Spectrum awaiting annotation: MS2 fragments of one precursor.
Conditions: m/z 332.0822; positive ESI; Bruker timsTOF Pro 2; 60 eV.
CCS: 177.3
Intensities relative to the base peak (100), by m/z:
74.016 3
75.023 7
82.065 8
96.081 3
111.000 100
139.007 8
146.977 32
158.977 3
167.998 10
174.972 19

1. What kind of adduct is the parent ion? [M+H]+
2. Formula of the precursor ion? C15H20Cl2NO3+
3. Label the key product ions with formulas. 174.972 C7H5Cl2O+; 146.977 C6H5Cl2+; 111.000 C6H4Cl+
4. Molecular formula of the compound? C15H19Cl2NO3
5. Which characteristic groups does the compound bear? carboxylic acid; alcohol; tertiary amine; benzene ring; piperidine; aryl chloride
6. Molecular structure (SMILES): CCC1(O)CCN(C(C(=O)O)c2ccc(Cl)c(Cl)c2)CC1
